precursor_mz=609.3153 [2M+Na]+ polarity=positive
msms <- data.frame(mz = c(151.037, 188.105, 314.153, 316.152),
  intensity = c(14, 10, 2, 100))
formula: C16H23NO4
precursor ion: C32H46N2NaO8+
rdbe: 6
smiles: CCC(C)Oc1cccc(NC(=O)CC(C)(C)C(=O)O)c1
instrument: Bruker timsTOF Pro 2
collision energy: 40 eV
ccs: 246.0
